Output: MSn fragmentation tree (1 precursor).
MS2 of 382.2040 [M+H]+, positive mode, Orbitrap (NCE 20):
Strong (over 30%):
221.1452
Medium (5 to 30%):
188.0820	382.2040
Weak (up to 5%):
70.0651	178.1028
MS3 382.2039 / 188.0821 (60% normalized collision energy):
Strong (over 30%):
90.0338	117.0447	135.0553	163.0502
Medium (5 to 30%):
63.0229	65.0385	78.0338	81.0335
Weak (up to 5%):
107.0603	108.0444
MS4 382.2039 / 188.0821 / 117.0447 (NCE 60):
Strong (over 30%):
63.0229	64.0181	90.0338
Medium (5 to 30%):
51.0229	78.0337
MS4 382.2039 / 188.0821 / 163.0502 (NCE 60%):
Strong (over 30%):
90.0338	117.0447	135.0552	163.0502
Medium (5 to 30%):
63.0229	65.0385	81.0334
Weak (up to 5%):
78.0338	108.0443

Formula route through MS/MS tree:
C21H25FN5O+, minus C11H15FN2 gives C10H10N3O+, minus C3H5NO gives C7H5N2+
Formula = C21H24FN5O
Smiles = CC(NC(=O)c1cn2ccccc2n1)c1cc(F)ccc1N1CCN(C)CC1
